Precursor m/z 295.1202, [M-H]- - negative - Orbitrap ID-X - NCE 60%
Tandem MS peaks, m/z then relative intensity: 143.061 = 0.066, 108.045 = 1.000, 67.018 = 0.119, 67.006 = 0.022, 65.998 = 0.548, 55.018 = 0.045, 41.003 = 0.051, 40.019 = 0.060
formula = C16H16N4O2
smiles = CC(NC(=O)c1cc(C2CC2)on1)c1nc2ccccc2[nH]1
